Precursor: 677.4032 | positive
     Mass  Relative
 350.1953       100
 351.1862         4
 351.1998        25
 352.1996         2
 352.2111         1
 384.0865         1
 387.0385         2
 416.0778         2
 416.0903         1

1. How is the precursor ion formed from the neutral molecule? [2M+Na]+
2. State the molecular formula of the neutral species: C18H25N5O
3. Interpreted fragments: 350.1953 C18H25N5NaO+
4. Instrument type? Bruker timsTOF Pro 2
5. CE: 20/40/60 eV combined
6. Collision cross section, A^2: 261.6
